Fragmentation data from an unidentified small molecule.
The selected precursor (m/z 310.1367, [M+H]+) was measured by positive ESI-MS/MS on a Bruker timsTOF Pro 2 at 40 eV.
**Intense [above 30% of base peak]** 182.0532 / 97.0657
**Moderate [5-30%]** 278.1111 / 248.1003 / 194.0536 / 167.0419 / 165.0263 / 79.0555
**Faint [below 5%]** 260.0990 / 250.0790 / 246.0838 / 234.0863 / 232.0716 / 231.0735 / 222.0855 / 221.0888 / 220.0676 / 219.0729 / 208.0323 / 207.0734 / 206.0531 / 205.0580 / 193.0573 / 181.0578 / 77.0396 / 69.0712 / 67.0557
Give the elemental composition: C15H17F2N3O2. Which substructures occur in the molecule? methoxy, aniline nitrogen, benzene ring, pyrimidine, aryl fluoride. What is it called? 6,7-difluoro-N-[(4-methoxyoxan-4-yl)methyl]quinazolin-4-amine. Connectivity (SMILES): c1nc(NCC2(OC)CCOCC2)c2cc(F)c(F)cc2n1.
